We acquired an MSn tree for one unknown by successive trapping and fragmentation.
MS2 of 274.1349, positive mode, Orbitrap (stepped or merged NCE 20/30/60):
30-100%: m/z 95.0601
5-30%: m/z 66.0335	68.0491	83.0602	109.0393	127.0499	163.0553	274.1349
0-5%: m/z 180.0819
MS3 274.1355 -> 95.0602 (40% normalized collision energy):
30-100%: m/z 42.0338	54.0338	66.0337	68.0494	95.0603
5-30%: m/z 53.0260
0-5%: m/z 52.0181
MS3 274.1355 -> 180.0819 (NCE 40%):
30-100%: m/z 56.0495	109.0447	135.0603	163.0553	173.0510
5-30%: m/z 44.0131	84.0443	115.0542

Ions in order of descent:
C15H17FN3O+ -(C10H10FNO)-> C5H7N2+
C15H17FN3O+ -(C5H6N2)-> C10H11FNO+
Ion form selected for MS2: [M+H]+
So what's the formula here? C15H16FN3O
Translate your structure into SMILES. c1(CNC(=O)C2CC2c2ccc(F)cc2)cn[nH]c1C
